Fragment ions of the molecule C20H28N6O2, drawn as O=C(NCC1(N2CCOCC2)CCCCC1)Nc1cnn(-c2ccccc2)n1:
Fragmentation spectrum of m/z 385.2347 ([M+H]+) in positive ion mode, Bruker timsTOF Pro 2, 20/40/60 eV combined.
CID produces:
[67.0554, 4%]
[77.0395, 5%]
[88.0766, 41%]
[92.0504, 5%]
[93.0705, 3%]
[95.0862, 30%]
[104.0503, 3%]
[112.1128, 4%]
[187.0623, 88%]
[204.0887, 91%]
[298.1670, 45%]
[385.2355, 100%]
Ion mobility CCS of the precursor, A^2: 193.0
